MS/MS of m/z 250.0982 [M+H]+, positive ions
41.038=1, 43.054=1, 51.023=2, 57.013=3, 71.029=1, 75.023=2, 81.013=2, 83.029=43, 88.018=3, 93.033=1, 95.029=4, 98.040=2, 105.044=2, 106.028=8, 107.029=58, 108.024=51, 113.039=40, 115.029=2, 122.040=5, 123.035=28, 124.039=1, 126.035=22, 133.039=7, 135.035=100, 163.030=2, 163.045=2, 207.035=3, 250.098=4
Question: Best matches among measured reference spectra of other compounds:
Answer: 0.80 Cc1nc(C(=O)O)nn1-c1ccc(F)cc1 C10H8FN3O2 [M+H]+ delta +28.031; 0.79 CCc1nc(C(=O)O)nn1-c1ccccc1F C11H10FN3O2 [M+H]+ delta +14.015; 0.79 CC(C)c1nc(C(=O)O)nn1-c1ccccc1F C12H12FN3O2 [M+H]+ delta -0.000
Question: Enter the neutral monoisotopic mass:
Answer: 249.0914
Question: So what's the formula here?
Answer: C12H12FN3O2
Question: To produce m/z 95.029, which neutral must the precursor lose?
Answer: C6H9N3O2
Question: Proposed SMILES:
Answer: c1(F)cccc(-n2nc(C(=O)O)nc2C(C)C)c1
Question: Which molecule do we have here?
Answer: 1-(3-fluorophenyl)-5-(propan-2-yl)-1H-1,2,4-triazole-3-carboxylic acid
Question: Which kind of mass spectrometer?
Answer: Orbitrap ID-X
Question: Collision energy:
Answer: NCE 60%
